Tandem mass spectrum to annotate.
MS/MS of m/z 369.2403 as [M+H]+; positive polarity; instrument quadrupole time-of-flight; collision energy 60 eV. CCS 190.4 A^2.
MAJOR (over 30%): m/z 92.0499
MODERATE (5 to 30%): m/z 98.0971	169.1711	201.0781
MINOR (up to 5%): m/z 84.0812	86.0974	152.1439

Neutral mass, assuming [M+H]+: 369.2403 - 1.0073 = 368.2330 Da.
Got 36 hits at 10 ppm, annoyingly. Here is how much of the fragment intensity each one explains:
C20H28N6O +1.5 ppm, 100%
C17H29FN6O2 -1.6 ppm, 100%
C20H36N2S2 +2.8 ppm, 100%
No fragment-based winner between C20H28N6O and C20H36N2S2; C20H28N6O is assigned (+1.5 ppm, RDBE 10).
What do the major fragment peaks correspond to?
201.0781 C10H9N4O+, loss of C10H20N2
169.1711 C10H21N2+, loss of C10H8N4O
98.0971 C6H12N+, loss of C14H17N5O
92.0499 C6H6N+, loss of C14H23N5O
84.0812 C5H10N+, loss of C15H19N5O; tetrahydropyridinium (piperidine type)
Each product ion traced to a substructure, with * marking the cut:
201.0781 *C(=O)Nc1ccnn1Cc1ccccn1
169.1711 *N1CCC(CN2CCCCC2)C1
98.0971 *CN1CCCCC1
92.0499 *Cc1ccccn1
The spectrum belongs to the C20H28N6O compound O=C(Nc1ccnn1Cc1ccccn1)N1CCC(CN2CCCCC2)C1.
Can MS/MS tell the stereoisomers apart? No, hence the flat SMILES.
